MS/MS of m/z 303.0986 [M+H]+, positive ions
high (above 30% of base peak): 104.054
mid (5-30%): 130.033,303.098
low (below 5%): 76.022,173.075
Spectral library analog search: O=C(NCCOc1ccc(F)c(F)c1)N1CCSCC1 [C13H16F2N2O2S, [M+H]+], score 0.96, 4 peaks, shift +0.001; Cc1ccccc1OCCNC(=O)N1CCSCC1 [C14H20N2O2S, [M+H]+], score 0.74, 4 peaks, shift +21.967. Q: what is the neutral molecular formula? C13H16F2N2O2S. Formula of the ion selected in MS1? C13H17F2N2O2S+. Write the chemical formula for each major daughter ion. 104.054 C4H10NS+, 76.022 C2H6NS+. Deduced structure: O=C(NCCOc1ccc(F)cc1F)N1CCSCC1. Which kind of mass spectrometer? Bruker timsTOF Pro 2. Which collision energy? 20 eV.
